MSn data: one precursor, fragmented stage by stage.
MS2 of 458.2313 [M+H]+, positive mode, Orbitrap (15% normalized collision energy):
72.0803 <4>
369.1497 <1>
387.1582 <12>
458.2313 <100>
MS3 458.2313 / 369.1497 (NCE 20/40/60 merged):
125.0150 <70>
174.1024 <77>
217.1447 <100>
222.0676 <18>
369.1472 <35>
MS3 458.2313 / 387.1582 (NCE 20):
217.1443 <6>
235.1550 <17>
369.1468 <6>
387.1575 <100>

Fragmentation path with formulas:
C24H33ClN5O2+, minus C4H11NO gives C20H22ClN4O+
C24H33ClN5O2+, minus C4H9N gives C20H24ClN4O2+
Which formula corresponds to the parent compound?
C24H32ClN5O2
Class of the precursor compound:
Piperazines
Structure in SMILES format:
O=C(C(CNC(C)C)c1ccc(Cl)cc1)N1CCN(c2ncnc3c2C(C)CC3O)CC1
State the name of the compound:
Ipatasertib
